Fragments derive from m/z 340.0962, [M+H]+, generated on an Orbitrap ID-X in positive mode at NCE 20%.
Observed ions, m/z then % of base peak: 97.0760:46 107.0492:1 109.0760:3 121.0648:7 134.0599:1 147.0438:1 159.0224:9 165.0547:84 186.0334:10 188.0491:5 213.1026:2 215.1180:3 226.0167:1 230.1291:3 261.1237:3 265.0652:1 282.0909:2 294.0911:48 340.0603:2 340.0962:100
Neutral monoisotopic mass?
339.0889
Annotated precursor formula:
C14H18N3O5S+
Assign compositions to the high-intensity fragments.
294.0911 C13H16N3O3S+, 186.0334 C6H8N3O2S+, 165.0547 C9H9O3+, 159.0224 C5H7N2O2S+, 97.0760 C5H9N2+
Fragment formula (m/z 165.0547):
C9H9O3+
So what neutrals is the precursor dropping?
CH2O2 (formic acid (or H2O + CO)) to 294.0911
Formula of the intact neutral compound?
C14H17N3O5S
What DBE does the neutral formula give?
8
Key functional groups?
carboxylic acid, sulfonamide, benzene ring, pyrazole
Structure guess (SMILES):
Cc1cnn(C)c1S(=O)(=O)NCc1cccc(OCC(=O)O)c1
